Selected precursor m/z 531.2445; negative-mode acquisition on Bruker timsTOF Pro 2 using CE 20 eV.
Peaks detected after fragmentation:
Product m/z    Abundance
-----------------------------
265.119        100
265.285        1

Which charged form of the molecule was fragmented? [2M-H]-. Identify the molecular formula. C13H18N2O4. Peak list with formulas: 265.119 C13H17N2O4-.
